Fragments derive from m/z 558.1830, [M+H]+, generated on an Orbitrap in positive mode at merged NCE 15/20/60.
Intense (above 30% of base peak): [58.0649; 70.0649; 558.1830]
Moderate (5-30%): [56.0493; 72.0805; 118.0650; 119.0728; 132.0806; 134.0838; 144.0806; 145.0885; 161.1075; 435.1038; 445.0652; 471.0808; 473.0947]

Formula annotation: C29H28ClN7OS
So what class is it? Organoheterocyclic compounds > Diazinanes > Piperazines
Substructures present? tertiary amine; aniline nitrogen; benzene ring; pyridine; piperazine; thiazole; pyrimidine
Output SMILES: CCn1c(=O)c(-c2ccc(-c3cncs3)cc2Cl)cc2cnc(Nc3ccc(N4CCN(C)CC4)cc3)nc21
